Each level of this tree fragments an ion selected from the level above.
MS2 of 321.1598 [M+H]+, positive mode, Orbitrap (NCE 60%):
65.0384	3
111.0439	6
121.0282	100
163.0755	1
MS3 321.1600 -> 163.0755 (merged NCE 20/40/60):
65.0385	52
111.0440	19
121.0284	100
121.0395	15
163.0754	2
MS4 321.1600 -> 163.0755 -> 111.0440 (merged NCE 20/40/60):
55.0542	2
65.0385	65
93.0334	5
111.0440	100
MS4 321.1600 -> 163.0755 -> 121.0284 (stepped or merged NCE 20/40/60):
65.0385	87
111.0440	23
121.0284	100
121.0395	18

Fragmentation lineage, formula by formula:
C20H21N2O2+ -(C10H10N2)-> C10H11O2+ -(C4H4)-> C6H7O2+
C20H21N2O2+ -(C10H10N2)-> C10H11O2+ -(C3H6)-> C7H5O2+
{"formula": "C20H20N2O2", "smiles": "Cc1ccc2cccc(NC(=O)c3ccc(OC(C)C)cc3)c2n1"}
